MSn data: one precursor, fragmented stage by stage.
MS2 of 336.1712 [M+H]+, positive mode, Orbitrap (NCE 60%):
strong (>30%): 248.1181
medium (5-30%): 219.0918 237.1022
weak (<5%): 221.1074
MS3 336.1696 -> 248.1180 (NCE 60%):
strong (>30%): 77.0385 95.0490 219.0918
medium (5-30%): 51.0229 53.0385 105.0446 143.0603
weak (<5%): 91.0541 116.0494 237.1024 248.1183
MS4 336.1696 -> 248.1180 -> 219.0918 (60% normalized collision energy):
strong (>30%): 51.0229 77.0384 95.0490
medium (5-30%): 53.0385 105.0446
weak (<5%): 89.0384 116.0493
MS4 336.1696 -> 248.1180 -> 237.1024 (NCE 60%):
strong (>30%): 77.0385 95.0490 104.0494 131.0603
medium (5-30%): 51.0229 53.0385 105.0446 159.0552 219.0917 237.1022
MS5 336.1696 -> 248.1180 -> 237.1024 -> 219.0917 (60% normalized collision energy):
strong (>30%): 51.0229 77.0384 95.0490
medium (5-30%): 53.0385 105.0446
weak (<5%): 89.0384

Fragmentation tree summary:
C20H22N3O2+ -(C4H8O2)-> C16H14N3+ -(CH3N)-> C15H11N2+
Question: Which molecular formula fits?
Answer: C20H21N3O2
Question: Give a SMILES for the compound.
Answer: c1cc2nc(NCC(=O)OC(C)C)nc(-c3ccccc3)c2cc1C
